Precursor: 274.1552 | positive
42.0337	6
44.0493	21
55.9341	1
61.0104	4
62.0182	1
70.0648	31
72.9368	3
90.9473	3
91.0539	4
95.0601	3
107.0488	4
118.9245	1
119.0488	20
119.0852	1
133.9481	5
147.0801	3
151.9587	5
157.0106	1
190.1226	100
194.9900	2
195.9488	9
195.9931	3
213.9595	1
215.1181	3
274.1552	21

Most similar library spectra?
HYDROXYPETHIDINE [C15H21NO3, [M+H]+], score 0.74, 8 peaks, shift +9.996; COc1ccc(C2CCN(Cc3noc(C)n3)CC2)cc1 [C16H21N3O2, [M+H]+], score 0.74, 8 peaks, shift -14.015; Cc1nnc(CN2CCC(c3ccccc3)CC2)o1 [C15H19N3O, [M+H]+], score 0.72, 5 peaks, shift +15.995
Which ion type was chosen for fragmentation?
[M+H]+
Proposed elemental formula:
C15H19N3O2
Deduced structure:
Cc1nc(CN2CCC(c3ccc(O)cc3)CC2)no1
MS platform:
Orbitrap ID-X
Collision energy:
NCE 20/30/60 merged
